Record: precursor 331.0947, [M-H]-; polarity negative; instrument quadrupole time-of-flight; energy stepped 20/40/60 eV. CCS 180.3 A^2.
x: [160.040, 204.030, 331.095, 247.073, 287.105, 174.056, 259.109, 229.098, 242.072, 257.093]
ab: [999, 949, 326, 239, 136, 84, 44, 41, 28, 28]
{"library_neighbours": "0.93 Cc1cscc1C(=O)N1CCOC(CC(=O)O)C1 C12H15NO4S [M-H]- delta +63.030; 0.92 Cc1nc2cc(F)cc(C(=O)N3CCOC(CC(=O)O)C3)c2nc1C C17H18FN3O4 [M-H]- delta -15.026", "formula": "C16H16N2O6", "fragments": "287.105 C15H15N2O4-; 247.073 C12H11N2O4-; 160.040 C9H6NO2-", "rdbe": "10", "smiles": "CN1C(=O)c2ccc(C(=O)N3CCOC(CC(=O)O)C3)cc2C1=O"}
